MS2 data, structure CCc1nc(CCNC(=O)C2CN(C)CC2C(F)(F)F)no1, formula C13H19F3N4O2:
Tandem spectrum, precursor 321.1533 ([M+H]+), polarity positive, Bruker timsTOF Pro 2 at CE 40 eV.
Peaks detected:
152.0689  100 [C6H9F3N+],
180.0636  21 [C7H9F3NO+],
137.0214  12 [C5H4F3O+],
125.0714  6 [C6H9N2O+],
112.0560  5 [C6H7FN+],
150.0532  5 [C6H7F3N+],
109.0265  4 [C4H4F3+],
86.0720  4 [C3H8N3+],
98.0716  3 [C4H8N3+],
142.0982  3 [C6H12N3O+],
160.0574  3 [C7H8F2NO+],
132.0626  2 [C6H8F2N+]
Ion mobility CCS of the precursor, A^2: 169.1
